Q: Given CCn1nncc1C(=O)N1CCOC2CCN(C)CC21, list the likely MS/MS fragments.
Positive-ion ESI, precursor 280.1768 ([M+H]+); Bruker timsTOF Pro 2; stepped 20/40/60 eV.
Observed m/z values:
68.0132	11
94.0652	10
96.0446	10
96.0809	15
112.0761	7
157.1339	17
183.1141	11
280.1768	100
